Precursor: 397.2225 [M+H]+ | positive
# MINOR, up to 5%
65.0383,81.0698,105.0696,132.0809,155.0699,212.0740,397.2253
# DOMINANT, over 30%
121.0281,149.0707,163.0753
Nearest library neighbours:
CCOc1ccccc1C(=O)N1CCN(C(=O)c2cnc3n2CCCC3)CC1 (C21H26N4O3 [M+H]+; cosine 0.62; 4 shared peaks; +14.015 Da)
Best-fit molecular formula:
C22H28N4O3
Assign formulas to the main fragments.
163.0753 C10H11O2+; 149.0707 C8H9N2O+; 121.0281 C7H5O2+; 105.0696 C8H9+
What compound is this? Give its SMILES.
CC(C)Oc1ccc(C(=O)N2CCN(C(=O)c3cnn4c3CCCC4)CC2)cc1
Instrument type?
Orbitrap ID-X
Which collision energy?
merged NCE 20/30/60
